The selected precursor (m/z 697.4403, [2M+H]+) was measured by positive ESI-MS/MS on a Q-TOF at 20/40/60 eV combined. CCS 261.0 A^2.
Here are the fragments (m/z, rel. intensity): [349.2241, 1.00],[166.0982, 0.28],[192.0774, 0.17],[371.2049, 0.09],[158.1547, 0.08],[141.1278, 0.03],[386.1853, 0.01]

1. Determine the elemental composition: C18H28N4O3
2. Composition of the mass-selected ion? C36H57N8O6+
3. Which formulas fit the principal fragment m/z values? 349.2241 C18H29N4O3+, 192.0774 C9H10N3O2+, 166.0982 C8H12N3O+
4. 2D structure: CN(C)C(=O)c1ccnc(NC(=O)NCC(C)(C)C2CCOCC2)c1
